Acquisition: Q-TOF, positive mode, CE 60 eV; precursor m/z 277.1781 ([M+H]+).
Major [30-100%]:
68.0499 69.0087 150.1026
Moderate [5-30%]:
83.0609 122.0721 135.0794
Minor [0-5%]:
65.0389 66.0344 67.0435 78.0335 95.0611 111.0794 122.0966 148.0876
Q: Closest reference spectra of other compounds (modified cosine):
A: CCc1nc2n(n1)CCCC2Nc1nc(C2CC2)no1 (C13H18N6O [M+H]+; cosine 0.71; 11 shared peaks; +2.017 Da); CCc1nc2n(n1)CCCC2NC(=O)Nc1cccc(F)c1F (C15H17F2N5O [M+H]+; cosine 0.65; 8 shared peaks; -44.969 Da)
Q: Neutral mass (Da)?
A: 276.1699
Q: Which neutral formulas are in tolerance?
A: C13H20N6O (+3.5 ppm), C15H26F2S (-5.4 ppm), C18H22F2 (+6.8 ppm), C10H24N6OS (-8.7 ppm); 12 CHNOPSFCl formulas within 10 ppm
Q: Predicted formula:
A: C13H20N6O
Q: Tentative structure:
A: CCc1nc2n(n1)CCCC2Nc1nc(C(C)C)no1
